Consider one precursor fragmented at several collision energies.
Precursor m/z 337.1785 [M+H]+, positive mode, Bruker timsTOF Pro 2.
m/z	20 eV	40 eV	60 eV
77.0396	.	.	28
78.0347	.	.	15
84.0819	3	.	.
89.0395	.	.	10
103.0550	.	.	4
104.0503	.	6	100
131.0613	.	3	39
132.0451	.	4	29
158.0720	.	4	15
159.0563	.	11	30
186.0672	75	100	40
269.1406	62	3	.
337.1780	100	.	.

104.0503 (C7H6N+) becomes the base peak at high energy, while 337.1780 (C18H21N6O+) holds that role at low energy.
1. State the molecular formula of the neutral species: C18H20N6O
2. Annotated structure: n1(C2CCCN(C(=O)c3ccc(-n4cncn4)c(C)c3)C2)cccn1
